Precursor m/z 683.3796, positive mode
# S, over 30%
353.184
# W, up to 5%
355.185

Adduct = [2M+Na]+
Formula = C19H26N2O3
Instrument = Bruker timsTOF Pro 2
Collision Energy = stepped 20/40/60 eV
Ccs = 251.3
